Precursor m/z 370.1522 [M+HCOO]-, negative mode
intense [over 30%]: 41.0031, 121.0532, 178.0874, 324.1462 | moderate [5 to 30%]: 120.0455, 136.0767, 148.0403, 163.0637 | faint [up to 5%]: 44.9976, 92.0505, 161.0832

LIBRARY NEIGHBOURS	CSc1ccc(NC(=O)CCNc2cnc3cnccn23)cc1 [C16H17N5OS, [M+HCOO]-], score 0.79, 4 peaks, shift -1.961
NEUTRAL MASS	325.1539
FORMULA	C17H19N5O2
FRAGMENTS	324.1462 C17H18N5O2-; 178.0874 C10H12NO2-; 121.0532 C7H7NO-
SMILES	COc1ccc(NC(=O)CCNc2cnc3cnccn23)c(C)c1
NAME	3-({IMIDAZO[1,2-A]PYRAZIN-3-YL}AMINO)-N-(4-METHOXY-2-METHYLPHENYL)PROPANAMIDE
INSTRUMENT	Orbitrap ID-X, MSn scans merged into one pseudo-MS2
COLLISION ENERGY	merged NCE 15/20/40/60
